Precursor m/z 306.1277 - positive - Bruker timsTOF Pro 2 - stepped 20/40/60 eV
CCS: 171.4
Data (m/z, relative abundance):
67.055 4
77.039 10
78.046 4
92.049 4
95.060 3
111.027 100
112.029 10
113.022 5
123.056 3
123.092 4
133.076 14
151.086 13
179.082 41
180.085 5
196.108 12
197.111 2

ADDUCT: [M+H]+
FORMULA: C15H19N3O2S
SMILES: CC(NC(=O)c1cn(C)nc1C1CCOC1)c1cccs1
